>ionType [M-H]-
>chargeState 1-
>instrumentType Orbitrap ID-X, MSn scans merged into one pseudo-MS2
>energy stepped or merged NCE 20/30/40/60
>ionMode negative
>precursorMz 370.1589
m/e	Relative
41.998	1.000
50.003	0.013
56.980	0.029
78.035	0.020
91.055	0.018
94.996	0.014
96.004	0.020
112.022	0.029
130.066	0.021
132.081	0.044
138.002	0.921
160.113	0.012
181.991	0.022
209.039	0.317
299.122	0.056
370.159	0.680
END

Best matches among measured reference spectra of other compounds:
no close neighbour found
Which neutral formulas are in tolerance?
C20H25N3O2S (-1.5 ppm), C14H24F3N3O5 (-1.7 ppm), C17H26FN3O3S (-4.6 ppm); 35 CHNOPSFCl formulas within 5 ppm
Deduce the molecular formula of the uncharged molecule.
C20H25N3O2S
Precursor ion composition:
C20H24N3O2S-
Are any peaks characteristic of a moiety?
41.998 = cyanate
Present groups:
amide; urea; benzene ring; pyrrolidine; thiophene
Output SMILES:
CCNC(=O)c1cc(NC(=O)N2CCCC2c2cccc(C)c2)c(C)s1
